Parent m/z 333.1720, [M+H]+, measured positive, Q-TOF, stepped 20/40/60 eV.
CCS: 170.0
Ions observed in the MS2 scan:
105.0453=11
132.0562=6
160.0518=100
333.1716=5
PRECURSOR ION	C20H21N4O+
FRAGMENTS	160.0518 C8H6N3O+; 132.0562 C7H6N3+
FORMULA	C20H20N4O
RDBE	13
SMILES	Cc1nn2cccnc2c1C(=O)NCC1CC12CCc1ccccc12
